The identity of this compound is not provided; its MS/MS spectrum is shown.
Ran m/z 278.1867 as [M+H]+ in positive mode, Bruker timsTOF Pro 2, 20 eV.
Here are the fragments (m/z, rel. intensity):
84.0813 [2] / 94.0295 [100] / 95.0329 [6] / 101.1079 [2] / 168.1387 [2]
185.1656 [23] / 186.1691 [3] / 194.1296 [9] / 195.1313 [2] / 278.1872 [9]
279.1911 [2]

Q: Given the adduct [M+H]+, what is the neutral mass? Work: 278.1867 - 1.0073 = 277.1794 Da.
Accurate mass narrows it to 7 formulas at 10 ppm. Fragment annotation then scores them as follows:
C15H23N3O2 +1.4 ppm, 91%
C12H24FN3O3 -2.7 ppm, 23%
C10H24ClN7 +4.5 ppm, 75%
The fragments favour C15H23N3O2 (+1.4 ppm; RDBE 6).
Assigned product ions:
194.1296 C10H16N3O+, loss of C5H8O
185.1656 C10H21N2O+, loss of C5H3NO
94.0295 C5H4NO+, loss of C10H20N2O
Fragments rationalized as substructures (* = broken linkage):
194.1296 *N1CCC(NC(=O)c2cc[nH]c2)CC1
185.1656 *NC1CCN(C(=O)CC(C)C)CC1
94.0295 *C(=O)c1cc[nH]c1
Best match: N-[1-(3-methylbutanoyl)piperidin-4-yl]-1H-pyrrole-3-carboxamide (C15H23N3O2), SMILES CC(C)CC(=O)N1CCC(NC(=O)c2cc[nH]c2)CC1
